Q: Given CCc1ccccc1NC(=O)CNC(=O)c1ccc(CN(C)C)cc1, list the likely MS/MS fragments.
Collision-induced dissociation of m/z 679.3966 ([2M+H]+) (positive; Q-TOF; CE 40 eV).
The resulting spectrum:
+++ (>30%): [219.1129 340.2036]
++ (5-30%): [162.0910 176.0709]
+ (<5%): [119.0482 238.1247]
CCS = 261.1
